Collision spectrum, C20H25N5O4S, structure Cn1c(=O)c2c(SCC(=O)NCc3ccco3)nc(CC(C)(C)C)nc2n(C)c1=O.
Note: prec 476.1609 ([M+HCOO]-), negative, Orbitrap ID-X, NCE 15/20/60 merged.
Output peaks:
major | 430.1557 [C20H24N5O4S-] / 250.1025
moderate | 356.1732 / 307.1245 [C14H19N4O2S-] / 293.1084 / 277.1319 / 277.0772 / 276.1470 / 259.1206 [C13H15N4O2-] / 72.9748 [C2HOS-] / 44.9978
minor | 204.0531
